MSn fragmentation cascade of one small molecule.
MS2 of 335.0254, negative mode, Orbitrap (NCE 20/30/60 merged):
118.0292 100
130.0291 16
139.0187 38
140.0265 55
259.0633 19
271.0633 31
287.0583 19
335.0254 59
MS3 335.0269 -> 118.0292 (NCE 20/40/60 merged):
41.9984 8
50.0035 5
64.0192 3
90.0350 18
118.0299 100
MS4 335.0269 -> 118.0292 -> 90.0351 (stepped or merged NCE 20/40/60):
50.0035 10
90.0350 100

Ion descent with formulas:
C15H12ClN2O3S- -(C8H8ClNO2S)-> C7H4NO- -(CO)-> C6H4N-
Ion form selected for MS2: [M-H]-
Empirical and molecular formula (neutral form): C15H13ClN2O3S
Structure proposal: Cc1ccc(NS(=O)(=O)Cc2noc3ccccc23)c(Cl)c1
